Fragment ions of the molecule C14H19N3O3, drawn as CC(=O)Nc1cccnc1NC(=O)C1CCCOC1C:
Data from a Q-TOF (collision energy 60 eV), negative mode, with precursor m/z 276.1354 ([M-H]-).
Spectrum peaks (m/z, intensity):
mz:108.057 int:999
mz:134.037 int:71
mz:132.058 int:62
mz:81.046 int:40
mz:170.073 int:24
mz:186.104 int:23
